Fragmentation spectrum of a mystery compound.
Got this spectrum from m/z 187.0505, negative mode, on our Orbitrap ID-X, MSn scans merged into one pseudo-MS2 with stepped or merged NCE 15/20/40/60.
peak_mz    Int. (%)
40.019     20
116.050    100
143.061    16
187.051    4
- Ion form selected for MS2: [M-H]-
- Formula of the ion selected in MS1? C10H7N2O2-
- What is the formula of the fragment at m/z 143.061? C9H7N2-
- Which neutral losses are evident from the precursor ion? CO2 (carbon dioxide) to 143.061
- Elemental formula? C10H8N2O2
- IHD? 8
- Annotated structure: O=C(O)c1ccccc1-n1cccn1
- Name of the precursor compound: 2-(1H-pyrazol-1-yl)benzoic acid
